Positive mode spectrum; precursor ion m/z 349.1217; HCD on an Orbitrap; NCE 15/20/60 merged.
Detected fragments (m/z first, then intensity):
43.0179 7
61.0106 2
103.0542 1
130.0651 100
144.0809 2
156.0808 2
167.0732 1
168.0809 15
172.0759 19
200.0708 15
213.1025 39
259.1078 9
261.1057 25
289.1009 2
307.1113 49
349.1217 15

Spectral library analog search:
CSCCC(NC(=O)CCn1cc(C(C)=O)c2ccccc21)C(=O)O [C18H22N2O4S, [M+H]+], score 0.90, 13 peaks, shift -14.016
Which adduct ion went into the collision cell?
[M+H]+
Formulas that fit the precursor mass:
C17H20N2O4S (+0.1 ppm), C20H17ClN4 (+0.7 ppm), C20H16F4O (+2.0 ppm), C18H16N6S (-3.7 ppm); 48 CHNOPSFCl formulas within 5 ppm
Composition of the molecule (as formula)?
C17H20N2O4S
Give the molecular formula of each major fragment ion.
307.1113 C15H19N2O3S+; 261.1057 C14H17N2OS+; 259.1078 C14H15N2O3+; 213.1025 C13H13N2O+; 200.0708 C12H10NO2+; 172.0759 C11H10NO+; 130.0651 C9H8N+; 43.0179 C2H3O+
Notable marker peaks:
130.0651 = indolylmethyl (quinolinium)
Identify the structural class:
Amino acids, peptides, and analogues
SMILES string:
CSCCC(NC(=O)Cn1cc(C(C)=O)c2ccccc21)C(=O)O
Identity:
EiM08-11071
